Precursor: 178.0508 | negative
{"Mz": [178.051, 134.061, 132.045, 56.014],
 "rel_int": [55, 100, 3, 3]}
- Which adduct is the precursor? [M-H]-
- Formula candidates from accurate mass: C7H11F2NS (+0.3 ppm), C9H9NO3 (-0.9 ppm), C4H10ClN5O (+3.8 ppm)
- Predicted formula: C9H9NO3
- Identify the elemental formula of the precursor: C9H8NO3-
- Can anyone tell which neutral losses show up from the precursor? CO2 (carbon dioxide) to 134.061, CH2O2 (formic acid (or H2O + CO)) to 132.045
- How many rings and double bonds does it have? 6
- npclassifier: Amino acids and Peptides; Small peptides
- Which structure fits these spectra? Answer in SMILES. O=C(O)CNC(=O)c1ccccc1
- What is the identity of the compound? Hippuric acid
- Which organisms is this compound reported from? Homo sapiens
- Instrument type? Orbitrap ID-X
- Energy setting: NCE 20/30/60 merged
